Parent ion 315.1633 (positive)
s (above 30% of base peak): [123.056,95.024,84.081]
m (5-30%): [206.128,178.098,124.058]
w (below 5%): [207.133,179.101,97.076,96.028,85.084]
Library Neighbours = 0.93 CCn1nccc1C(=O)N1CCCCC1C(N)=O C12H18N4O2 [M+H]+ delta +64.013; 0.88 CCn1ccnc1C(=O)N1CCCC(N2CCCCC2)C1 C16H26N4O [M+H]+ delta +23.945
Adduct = [M+H]+
Formula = C14H20F2N4O2
Fragments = 206.128 C11H16N3O+; 123.056 C6H7N2O+; 95.024 C4H3N2O+; 84.081 C5H10N+
Diagnostic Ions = 84.081 = tetrahydropyridinium (piperidine type)
Smiles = CCn1nccc1C(=O)N1CCCCC1C(=O)NCC(F)F
Instrument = Bruker timsTOF Pro 2
Collision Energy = 40 eV
Ccs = 170.1
